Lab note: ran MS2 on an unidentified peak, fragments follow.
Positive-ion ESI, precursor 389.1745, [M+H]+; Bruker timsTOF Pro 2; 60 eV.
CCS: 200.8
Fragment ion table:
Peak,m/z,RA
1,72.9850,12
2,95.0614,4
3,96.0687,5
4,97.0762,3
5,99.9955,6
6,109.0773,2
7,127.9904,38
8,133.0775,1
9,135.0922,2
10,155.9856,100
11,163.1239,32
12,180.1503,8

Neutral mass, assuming [M+H]+: 389.1745 - 1.0073 = 388.1672 Da.
formula_candidates=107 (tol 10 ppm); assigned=C20H25ClN4O2; error=+1.6 ppm; rdbe=10
MS2 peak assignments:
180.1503 C10H18N3+, loss of C10H8ClNO2
155.9856 C6H3ClNO2+, loss of C14H23N3
127.9904 C5H3ClNO+, loss of C15H23N3O
99.9955 C4H3ClN+, loss of C16H23N3O2
96.0687 C5H8N2+, loss of C15H18ClN2O2
95.0614 C5H7N2+, loss of C15H19ClN2O2
Here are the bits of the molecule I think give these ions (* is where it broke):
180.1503 *N1CCC(Cc2nccn2C)CC1
155.9856 *Oc1ncc(C(*)=O)cc1Cl
127.9904 *Oc1ncc(*)cc1Cl
96.0687 *Cc1nccn1C
Annotation: Cn1ccnc1CC1CCN(C(=O)c2cnc(OCC3CC3)c(Cl)c2)CC1, C20H25ClN4O2
